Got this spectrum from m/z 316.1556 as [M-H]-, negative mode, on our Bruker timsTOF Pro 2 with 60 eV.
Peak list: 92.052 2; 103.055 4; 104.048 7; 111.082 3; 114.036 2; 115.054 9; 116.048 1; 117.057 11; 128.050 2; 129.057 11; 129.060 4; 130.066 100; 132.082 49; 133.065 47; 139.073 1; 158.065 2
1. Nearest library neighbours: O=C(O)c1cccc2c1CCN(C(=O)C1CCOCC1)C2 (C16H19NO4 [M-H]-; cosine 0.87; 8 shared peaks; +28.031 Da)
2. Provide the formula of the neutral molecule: C18H23NO4
3. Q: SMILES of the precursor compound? c1cc2c(c(C(=O)O)c1)CCN(C(=O)C1CCCOC1CC)C2
